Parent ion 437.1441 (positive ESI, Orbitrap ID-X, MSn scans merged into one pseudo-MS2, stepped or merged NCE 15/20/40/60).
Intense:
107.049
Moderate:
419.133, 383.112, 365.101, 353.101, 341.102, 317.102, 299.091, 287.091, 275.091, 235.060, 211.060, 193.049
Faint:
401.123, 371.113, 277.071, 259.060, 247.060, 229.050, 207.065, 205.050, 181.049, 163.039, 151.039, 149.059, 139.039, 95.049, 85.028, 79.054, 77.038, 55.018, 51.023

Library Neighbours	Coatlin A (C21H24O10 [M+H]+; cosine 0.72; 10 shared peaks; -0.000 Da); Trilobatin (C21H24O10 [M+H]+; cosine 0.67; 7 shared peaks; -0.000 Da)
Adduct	[M+H]+
Formula	C21H24O10
Fragments	341.102 C19H17O6+; 317.102 C17H17O6+; 107.049 C7H7O+
Diagnostic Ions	107.049 = hydroxybenzyl
Np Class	Shikimates and Phenylpropanoids; Flavonoids
Name	Nothofagin
Smiles	O=C(CCc1ccc(O)cc1)c1c(O)cc(O)c(C2OC(CO)C(O)C(O)C2O)c1O
Main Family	Fabaceae
